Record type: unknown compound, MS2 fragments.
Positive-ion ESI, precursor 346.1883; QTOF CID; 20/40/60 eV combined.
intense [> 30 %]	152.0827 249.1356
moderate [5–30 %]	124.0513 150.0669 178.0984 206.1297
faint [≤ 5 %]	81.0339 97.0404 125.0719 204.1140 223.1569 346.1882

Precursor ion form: [M+H]+
Chemical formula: C17H23N5O3
2D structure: CCn1ccnc(N2CCC(NC(=O)NCc3ccoc3)CC2)c1=O
Compound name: 1-[1-(4-ethyl-3-oxo-3,4-dihydropyrazin-2-yl)piperidin-4-yl]-3-[(furan-3-yl)methyl]urea
